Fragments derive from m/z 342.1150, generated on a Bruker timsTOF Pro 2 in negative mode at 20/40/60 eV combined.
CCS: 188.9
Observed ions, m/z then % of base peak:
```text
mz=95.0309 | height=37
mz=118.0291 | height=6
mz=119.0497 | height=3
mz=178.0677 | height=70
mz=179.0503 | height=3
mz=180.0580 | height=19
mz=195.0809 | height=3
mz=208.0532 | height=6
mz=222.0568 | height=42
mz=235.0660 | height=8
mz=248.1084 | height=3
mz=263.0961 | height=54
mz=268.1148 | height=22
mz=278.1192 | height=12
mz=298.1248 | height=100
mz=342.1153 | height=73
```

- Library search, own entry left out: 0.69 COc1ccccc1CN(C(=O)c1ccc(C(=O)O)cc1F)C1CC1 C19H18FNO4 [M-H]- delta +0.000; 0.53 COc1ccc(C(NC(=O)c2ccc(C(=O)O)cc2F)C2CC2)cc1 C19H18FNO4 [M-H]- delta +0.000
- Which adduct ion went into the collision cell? [M-H]-
- What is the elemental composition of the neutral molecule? C19H18FNO4
- Which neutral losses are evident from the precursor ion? CO2 (carbon dioxide) to 298.1248
- Please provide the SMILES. COc1ccc(CN(C(=O)c2ccc(C(=O)O)cc2F)C2CC2)cc1
